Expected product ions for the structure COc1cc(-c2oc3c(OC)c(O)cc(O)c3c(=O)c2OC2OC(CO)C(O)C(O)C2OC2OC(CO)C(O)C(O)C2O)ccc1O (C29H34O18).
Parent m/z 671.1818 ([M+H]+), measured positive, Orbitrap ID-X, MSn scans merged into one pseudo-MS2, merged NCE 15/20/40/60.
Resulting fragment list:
BIG PEAKS [> 30 %] at m/z 332.053 [C16H12O8+] / 347.076 [C17H15O8+].
MID-SIZE PEAKS [5–30 %] at m/z 85.028 [C4H5O2+] / 301.034 [C15H9O7+].
SMALL PEAKS [≤ 5 %] at m/z 69.033 [C4H5O+] / 97.028 [C5H5O2+] / 145.049 [C6H9O4+] / 289.034 [C14H9O7+] / 300.026 [C15H8O7+] / 315.050 [C16H11O7+] / 509.129 [C23H25O13+].
